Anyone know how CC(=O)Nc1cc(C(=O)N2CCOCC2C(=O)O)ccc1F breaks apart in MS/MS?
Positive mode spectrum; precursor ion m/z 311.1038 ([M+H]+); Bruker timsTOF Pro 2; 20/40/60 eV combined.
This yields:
180.046 (100, C9H7FNO2+), 110.041 (35, C6H5FN+), 138.036 (14, C7H5FNO+), 90.034 (8), 152.051 (5, C8H7FNO+), 83.030 (5), 265.099 (2, C13H14FN2O3+)
CCS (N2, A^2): 168.0
